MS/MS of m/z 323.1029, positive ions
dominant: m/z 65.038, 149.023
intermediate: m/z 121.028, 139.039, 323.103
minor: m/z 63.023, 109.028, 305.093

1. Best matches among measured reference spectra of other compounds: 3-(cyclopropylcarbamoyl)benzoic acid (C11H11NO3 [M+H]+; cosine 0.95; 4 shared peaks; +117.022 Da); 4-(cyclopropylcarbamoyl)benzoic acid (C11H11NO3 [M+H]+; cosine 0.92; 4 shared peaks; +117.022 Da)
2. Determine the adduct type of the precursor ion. [M+H]+
3. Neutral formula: C18H14N2O4
4. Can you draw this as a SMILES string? O=C(NCc1cc(-c2ccccc2)on1)c1ccc2c(c1)OCO2
5. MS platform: Orbitrap ID-X, MSn scans merged into one pseudo-MS2
6. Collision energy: merged NCE 15/20/40/60
